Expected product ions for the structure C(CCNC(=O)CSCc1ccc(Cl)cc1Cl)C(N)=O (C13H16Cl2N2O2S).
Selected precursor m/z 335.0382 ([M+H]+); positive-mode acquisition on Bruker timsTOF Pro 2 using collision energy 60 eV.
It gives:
[86.0603, 100] [89.0387, 9] [99.0001, 5] [123.0000, 21] [124.0077, 9] [158.9767, 88]
CCS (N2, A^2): 167.4
